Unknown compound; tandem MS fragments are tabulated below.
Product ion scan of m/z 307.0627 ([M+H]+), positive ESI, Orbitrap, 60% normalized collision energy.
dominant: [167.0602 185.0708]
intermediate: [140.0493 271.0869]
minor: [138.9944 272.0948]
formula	C18H11ClN2O
smiles	O=C(c1ccccc1Cl)c1nccc2c1[nH]c1ccccc12
